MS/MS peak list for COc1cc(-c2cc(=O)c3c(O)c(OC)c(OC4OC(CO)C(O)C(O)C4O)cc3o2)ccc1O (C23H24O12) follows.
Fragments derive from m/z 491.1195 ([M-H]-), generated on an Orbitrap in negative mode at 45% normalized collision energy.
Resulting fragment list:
{"msms": [[285.039, 6, "C15H9O6-"], [298.010, 9], [299.018, 6, "C15H7O7-"], [299.055, 3, "C16H11O6-"], [313.034, 100, "C16H9O7-"], [314.042, 9, "C16H10O7-"], [315.049, 6, "C16H11O7-"], [327.049, 12, "C17H11O7-"], [328.057, 5, "C17H12O7-"], [476.095, 2, "C22H20O12-"]]}
